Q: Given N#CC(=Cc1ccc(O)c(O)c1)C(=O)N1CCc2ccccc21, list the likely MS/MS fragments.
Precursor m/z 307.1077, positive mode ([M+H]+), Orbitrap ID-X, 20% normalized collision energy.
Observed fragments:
120.0808; 93 C8H10N+,
146.0601; 21 C9H8NO+,
160.0395; 10 C9H6NO2+,
188.0345; 100 C10H6NO3+,
188.0708; 18 C11H10NO2+,
190.0502; 6 C10H8NO3+,
197.0712; 23 C12H9N2O+,
240.1024; 9 C15H14NO2+,
261.1021; 5 C17H13N2O+,
289.0984; 9 C18H13N2O2+,
307.1083; 84 C18H15N2O3+
